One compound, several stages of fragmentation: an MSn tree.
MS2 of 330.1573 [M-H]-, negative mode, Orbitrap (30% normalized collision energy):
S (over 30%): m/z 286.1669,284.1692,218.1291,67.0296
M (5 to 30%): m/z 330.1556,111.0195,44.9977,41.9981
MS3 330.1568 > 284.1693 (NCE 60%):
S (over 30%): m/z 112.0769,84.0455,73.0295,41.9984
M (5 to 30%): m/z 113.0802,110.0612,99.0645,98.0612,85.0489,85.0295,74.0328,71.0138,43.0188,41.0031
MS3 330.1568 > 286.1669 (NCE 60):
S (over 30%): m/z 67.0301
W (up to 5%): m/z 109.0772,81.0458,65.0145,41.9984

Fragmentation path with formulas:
C16H20N5O3- -(CO2)-> C15H20N5O-
Q: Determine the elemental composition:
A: C16H21N5O3
Q: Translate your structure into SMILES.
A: C1CN(C(=O)c2cc(CCC)[nH]n2)CCC1n1cc(C(=O)O)cn1
